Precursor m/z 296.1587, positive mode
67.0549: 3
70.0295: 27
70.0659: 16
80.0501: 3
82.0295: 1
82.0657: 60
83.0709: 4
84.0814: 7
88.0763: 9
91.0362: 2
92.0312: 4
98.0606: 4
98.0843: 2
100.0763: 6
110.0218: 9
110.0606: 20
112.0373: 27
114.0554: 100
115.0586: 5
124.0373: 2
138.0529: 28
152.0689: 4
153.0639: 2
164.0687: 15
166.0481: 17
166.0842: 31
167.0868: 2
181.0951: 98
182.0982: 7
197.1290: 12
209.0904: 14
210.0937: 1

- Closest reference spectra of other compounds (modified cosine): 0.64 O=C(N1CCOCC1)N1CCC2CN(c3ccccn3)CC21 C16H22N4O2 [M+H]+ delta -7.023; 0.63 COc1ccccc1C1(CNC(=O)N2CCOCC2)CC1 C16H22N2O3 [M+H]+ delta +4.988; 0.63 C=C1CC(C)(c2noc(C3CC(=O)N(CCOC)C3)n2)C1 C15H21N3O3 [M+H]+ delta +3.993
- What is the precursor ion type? [M+H]+
- Which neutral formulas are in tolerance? C14H24ClF2NO (-0.1 ppm), C12H20F3N3O2 (+2.2 ppm), C12H23F2N3OS (-5.3 ppm), C15H19F2N3O (+6.1 ppm), C14H27ClFNS (-7.6 ppm); 17 CHNOPSFCl formulas within 10 ppm
- What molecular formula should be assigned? C12H20F3N3O2
- Molecular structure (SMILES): C1(NCC(F)(F)F)CCCN(C(=O)N2CCOCC2)C1
- Instrument: Bruker timsTOF Pro 2
- Collision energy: 40 eV
- Collision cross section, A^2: 163.1
